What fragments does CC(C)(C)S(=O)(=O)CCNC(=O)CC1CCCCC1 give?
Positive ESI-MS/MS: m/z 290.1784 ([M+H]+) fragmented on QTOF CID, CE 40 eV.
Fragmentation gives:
92.0169:380[C2H6NOS+] 97.1016:687[C7H13+] 110.0277:999[C2H8NO2S+] 125.0967:176[C8H13O+] 166.0903:32[C6H16NO2S+]
Ion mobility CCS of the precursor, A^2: 170.6
